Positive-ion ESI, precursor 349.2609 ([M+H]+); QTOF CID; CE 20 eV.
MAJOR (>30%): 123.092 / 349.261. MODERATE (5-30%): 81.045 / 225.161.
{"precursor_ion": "C19H33N4O2+", "formula": "C19H32N4O2", "rdbe": "6", "smiles": "CC(C)n1cc(CN2CCCN(C(=O)CCC3CCCO3)CC2)cn1"}
